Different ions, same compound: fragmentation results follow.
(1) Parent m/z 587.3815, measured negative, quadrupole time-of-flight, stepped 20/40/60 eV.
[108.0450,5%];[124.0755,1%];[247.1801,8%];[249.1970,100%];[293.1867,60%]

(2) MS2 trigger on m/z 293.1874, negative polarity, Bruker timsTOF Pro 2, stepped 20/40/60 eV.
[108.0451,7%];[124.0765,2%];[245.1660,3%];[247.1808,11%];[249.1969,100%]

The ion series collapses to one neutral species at 294.1944 from 587.3815 as [2M-H]-, 294.1947 from 293.1874 as [M-H]-.
{"formula": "C16H26N2O3", "fragments": "from the [M-H]- precursor, 249.1969 C15H25N2O-, 247.1808 C15H23N2O-, 108.0451 C6H6NO-", "smiles": "NCC1CCC(CNC(=O)C2(C(=O)O)CC=CCC2)CC1"}
